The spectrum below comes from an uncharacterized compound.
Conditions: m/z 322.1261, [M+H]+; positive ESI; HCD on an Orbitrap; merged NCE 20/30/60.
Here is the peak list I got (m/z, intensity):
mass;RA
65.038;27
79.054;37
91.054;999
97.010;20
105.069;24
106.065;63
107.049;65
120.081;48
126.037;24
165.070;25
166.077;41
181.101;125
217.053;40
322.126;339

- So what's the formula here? C20H19NOS
- Propose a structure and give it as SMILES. O=C(Cc1cccs1)N(Cc1ccccc1)Cc1ccccc1
